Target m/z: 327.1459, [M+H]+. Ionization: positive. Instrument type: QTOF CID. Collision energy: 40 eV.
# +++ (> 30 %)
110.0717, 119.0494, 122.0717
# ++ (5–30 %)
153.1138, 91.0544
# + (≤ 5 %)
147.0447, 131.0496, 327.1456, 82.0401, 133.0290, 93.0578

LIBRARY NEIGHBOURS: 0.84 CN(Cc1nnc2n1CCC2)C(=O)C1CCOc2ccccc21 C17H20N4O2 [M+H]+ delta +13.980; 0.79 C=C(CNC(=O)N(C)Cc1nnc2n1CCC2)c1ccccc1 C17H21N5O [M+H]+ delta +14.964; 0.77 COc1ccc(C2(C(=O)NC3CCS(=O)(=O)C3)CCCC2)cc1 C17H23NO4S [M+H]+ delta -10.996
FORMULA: C17H18N4O3
PRECURSOR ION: C17H19N4O3+
RDBE: 11
SMILES: CN(Cc1nnc2n1CCC2)C(=O)C1Cc2ccccc2C(=O)O1
